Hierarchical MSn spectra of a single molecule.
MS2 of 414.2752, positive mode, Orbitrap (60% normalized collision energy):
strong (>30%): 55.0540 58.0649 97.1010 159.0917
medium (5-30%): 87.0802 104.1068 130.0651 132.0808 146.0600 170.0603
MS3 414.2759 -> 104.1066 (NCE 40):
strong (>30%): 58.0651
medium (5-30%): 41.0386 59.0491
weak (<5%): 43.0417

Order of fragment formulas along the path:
C24H36N3O3+ -(C19H22N2O2)-> C5H14NO+
By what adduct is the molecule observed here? [M+H]+
Q: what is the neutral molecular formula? C24H35N3O3
Assigned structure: CCOCCCNC(=O)C(Cc1c[nH]c2ccccc12)NC(=O)C1CCC(C)CC1
Compound: N-(3-ETHOXYPROPYL)-3-(1H-INDOL-3-YL)-2-[(4-METHYLCYCLOHEXYL)FORMAMIDO]PROPANAMIDE
